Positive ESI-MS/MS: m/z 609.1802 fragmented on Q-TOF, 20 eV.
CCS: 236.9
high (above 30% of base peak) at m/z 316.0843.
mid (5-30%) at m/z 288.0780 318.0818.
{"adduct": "[2M+Na]+", "formula": "C12H15N5O2S", "smiles": "CC1CN(C(=O)Cn2nnc(-c3cccs3)n2)CCO1"}
